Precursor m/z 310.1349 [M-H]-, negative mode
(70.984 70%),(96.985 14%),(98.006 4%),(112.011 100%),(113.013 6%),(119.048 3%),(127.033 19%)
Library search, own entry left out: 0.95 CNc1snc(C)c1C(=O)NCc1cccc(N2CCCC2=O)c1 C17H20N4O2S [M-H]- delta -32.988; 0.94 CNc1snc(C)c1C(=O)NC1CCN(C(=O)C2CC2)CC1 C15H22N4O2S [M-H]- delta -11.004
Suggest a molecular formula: C13H21N5O2S
Exercise: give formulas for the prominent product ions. 127.033 C5H7N2S-, 112.011 C4H4N2S-, 98.006 C4H4NS-
Resolved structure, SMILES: C1CN(CC(N)=O)CCC1NC(=O)c1c(C)nsc1NC
MS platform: Bruker timsTOF Pro 2
Which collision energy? 60 eV
CCS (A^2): 177.8
